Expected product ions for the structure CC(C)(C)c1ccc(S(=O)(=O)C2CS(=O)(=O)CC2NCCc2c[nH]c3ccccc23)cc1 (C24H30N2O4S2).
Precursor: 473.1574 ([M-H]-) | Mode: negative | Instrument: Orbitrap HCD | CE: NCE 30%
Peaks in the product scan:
223.078 (12) 197.063 (100) 185.107 (74) 159.092 (4) 78.985 (4) 64.970 (9) 63.962 (7)
